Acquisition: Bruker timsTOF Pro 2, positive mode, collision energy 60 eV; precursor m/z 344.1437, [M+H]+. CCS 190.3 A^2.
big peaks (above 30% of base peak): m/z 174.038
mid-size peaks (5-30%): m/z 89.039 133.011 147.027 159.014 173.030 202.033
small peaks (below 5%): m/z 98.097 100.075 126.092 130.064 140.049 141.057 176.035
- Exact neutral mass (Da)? 343.1354
- Precursor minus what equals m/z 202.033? C7H14N2O
- Best-fit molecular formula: C18H21N3O2S
- How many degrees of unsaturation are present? 10
- Functional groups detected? amide; tertiary amine; benzene ring; morpholine; thiazole
- What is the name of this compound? 4-{1-[4-(2-methyl-1,3-thiazol-4-yl)benzoyl]azetidin-3-yl}morpholine
- Structural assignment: Cc1nc(-c2ccc(C(=O)N3CC(N4CCOCC4)C3)cc2)cs1
